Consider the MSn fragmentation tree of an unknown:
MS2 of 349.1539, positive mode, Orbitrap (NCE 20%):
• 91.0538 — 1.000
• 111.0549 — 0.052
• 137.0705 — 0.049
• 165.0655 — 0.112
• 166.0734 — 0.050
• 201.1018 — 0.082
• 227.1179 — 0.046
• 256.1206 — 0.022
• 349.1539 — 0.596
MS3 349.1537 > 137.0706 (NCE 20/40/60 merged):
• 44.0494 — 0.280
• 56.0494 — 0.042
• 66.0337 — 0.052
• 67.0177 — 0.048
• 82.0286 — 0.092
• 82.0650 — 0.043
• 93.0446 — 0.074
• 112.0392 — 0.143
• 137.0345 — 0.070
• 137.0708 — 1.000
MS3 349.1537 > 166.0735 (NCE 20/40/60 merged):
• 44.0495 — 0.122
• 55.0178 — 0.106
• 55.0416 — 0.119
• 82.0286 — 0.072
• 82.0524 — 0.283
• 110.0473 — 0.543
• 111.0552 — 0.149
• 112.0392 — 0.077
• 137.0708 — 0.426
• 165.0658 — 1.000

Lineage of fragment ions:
C21H21N2O3+ -(C14H12O2)-> C7H9N2O+
C21H21N2O3+ -(C13H11O)-> C8H10N2O2+
1. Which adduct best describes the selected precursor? [M+H]+
2. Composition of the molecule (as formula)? C21H20N2O3
3. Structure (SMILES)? CC(Oc1ccccc1)C(=O)Nc1ncccc1OCc1ccccc1
